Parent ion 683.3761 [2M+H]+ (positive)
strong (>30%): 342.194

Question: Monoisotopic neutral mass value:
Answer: 341.1852
Question: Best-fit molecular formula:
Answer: C18H23N5O2
Question: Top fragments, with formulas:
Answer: 342.194 C18H24N5O2+
Question: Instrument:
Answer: Bruker timsTOF Pro 2
Question: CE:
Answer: 20 eV
Question: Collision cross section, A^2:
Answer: 282.9
